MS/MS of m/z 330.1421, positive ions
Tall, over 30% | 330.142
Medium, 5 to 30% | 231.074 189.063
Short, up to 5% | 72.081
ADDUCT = [M+H]+
FORMULA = C15H18F3N3O2
SMILES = O=C(C1CN(c2cccc(C(F)(F)F)n2)CCO1)N1CCCC1
INSTRUMENT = Orbitrap ID-X
COLLISION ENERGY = 20% (normalized)
